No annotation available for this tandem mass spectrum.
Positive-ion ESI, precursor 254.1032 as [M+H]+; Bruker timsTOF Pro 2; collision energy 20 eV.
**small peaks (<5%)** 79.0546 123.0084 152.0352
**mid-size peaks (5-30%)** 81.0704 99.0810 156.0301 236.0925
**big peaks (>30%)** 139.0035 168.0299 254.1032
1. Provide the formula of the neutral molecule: C12H15NO5
2. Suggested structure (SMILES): O=C(O)c1ccc(C(=O)NCC2CCCOC2)o1
